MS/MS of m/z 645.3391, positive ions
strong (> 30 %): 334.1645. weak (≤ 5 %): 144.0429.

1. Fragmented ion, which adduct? [2M+Na]+
2. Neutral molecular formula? C17H21N5O
3. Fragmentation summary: 334.1645 C17H21N5NaO+
4. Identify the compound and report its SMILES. C=C(C)Cn1nnc(C2(NC(=O)c3ccccc3)CCCC2)n1
5. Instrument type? Bruker timsTOF Pro 2
6. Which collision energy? 40 eV
7. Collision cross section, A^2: 260.7
